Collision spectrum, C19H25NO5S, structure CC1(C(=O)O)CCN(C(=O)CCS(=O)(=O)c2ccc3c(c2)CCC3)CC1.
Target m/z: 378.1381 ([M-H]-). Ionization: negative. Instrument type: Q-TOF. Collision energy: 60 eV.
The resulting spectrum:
STRONG (over 30%)	63.964 [O2S-],117.071 [C9H9-],181.034 [C9H9O2S-]
MEDIUM (5 to 30%)	133.066 [C9H9O-],142.089 [C7H12NO2-]
WEAK (up to 5%)	196.099 [C10H14NO3-]
